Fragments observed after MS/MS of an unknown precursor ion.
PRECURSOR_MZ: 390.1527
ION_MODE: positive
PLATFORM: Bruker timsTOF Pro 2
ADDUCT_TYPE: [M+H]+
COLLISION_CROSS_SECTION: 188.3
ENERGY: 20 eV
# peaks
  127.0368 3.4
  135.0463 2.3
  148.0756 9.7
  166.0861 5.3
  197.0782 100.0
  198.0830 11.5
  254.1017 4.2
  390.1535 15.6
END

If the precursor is [M+H]+, then M = 390.1527 - 1.0073 = 389.1454 Da.
Elemental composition C21H21F2NO4 (+4.0 ppm, RDBE 11), picked from 108 formulas within 10 ppm.
Breaking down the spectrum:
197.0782 C11H11F2O+, loss of C10H11NO3
166.0861 C9H12NO2+, loss of C12H10F2O2
148.0756 C9H10NO+, loss of C12H12F2O3
127.0368 C7H5F2+, loss of C14H17NO4
Candidate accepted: CN(Cc1ccc(C(=O)O)cc1)C(=O)C1(c2ccc(F)cc2F)CCOCC1, C21H21F2NO4.
